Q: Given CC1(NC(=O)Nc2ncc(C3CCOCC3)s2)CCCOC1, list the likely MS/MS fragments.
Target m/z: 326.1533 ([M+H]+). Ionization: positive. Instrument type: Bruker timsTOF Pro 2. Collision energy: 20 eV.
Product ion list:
99.0817 3
116.1076 17
185.0747 100
211.0542 20
228.0809 5
326.1539 53
